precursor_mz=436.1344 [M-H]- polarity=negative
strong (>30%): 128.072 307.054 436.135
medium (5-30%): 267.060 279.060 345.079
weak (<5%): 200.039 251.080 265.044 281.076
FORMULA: C23H23N3O4S
RDBE: 14
NAME: 1-{2-[(3-benzyl-4-oxo-3,4-dihydroquinazolin-2-yl)sulfanyl]acetyl}piperidine-4-carboxylic acid
SMILES: O=C(O)C1CCN(C(=O)CSc2nc3ccccc3c(=O)n2Cc2ccccc2)CC1
INSTRUMENT: Bruker timsTOF Pro 2
COLLISION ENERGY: 20 eV
CCS: 206.7
